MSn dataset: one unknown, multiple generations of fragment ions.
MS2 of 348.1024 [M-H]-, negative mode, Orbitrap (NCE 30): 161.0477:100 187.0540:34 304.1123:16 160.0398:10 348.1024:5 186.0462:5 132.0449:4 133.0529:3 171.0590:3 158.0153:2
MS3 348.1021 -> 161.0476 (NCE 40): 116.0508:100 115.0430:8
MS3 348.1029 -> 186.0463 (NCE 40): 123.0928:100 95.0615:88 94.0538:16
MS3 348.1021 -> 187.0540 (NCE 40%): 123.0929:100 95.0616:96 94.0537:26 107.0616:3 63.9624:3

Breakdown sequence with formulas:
C16H18N3O4S- -(C7H11N2O2S)-> C9H7NO2-
C16H18N3O4S- -(C9H8NO2)-> C7H10N2O2S-
C16H18N3O4S- -(C9H7NO2)-> C7H11N2O2S-
MolecularFormula: C16H19N3O4S
Q: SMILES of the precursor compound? CCn1nc(C)c(S(=O)(=O)N2CCc3cc(C(=O)O)ccc32)c1C
